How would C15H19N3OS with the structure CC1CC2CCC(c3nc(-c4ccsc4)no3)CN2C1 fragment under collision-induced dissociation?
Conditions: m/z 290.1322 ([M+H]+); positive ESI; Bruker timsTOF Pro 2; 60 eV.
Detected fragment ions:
intense [above 30% of base peak]: 110.097 [C7H12N+], 98.097 [C6H12N+]. moderate [5-30%]: 138.126 [C9H16N+], 96.081 [C6H10N+], 122.094 [C8H12N+], 108.082. faint [below 5%]: 111.106, 65.039 [C5H5+], 91.053 [C7H7+], 134.061, 134.096, 93.070 [C7H9+], 81.069 [C6H9+], 70.065 [C4H8N+], 84.083, 134.099, 120.081 [C8H10N+], 136.114.
Ion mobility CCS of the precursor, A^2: 167.8
